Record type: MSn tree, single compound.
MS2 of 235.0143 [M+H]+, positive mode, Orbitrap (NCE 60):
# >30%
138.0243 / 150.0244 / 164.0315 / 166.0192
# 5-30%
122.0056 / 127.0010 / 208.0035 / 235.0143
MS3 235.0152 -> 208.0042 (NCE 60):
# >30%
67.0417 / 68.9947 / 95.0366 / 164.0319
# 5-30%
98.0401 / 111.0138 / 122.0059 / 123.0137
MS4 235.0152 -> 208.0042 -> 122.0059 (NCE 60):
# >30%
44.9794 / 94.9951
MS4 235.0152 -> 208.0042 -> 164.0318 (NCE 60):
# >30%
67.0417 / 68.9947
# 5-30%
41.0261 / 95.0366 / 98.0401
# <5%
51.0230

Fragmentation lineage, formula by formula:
C8H6F3N2OS+ -(CHN)-> C7H5F3NOS+ -(CHF3O)-> C6H4NS+
C8H6F3N2OS+ -(CHN)-> C7H5F3NOS+ -(CS)-> C6H5F3NO+
Formula	C8H5F3N2OS
Class	Organoheterocyclic compounds / Benzothiazoles
Name	riluzole
Smiles	Nc1nc2ccc(OC(F)(F)F)cc2s1
